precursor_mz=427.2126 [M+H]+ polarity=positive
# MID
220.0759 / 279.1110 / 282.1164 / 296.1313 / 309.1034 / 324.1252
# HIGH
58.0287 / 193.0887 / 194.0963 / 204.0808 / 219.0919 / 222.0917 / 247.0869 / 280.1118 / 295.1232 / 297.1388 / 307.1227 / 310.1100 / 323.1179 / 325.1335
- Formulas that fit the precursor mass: C26H26N4O2 (-0.6 ppm), C13H25F3N10O3 (-2.3 ppm), C21H29F3N4S (-2.8 ppm), C17H31F5O6 (+2.9 ppm); 59 CHNOPSFCl formulas within 5 ppm
- Top-ranked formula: C26H26N4O2
- RDBE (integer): 16
- Elucidated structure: CNC(=O)c1ccc2c(C(=Nc3cccc(CN(C)C)c3)c3ccccc3)c(O)[nH]c2c1
- What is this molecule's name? MEK inhibitor
- MS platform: Orbitrap ID-X
- CE: 60% (normalized)
